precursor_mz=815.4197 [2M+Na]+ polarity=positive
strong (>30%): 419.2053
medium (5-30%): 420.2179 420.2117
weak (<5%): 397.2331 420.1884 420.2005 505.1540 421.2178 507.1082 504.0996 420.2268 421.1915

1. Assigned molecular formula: C22H28N4O3
2. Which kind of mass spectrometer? Bruker timsTOF Pro 2
3. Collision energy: 20 eV
4. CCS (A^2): 279.4
